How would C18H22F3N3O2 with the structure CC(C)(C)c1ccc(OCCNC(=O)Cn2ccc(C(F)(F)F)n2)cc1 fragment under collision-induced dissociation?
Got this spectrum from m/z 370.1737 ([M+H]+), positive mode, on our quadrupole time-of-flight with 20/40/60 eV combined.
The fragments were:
above 30% of base peak at m/z 149.0327 [C5H4F3N2+],220.0698 [C8H9F3N3O+].
5-30% at m/z 72.0449 [C3H6NO+],156.0374,176.0436 [C6H5F3N3+],200.0632 [C8H8F2N3O+],314.1112 [C14H15F3N3O2+],370.1738 [C18H23F3N3O2+].
below 5% at m/z 101.0199,129.0265 [C5H3F2N2+].
CCS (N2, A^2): 195.5
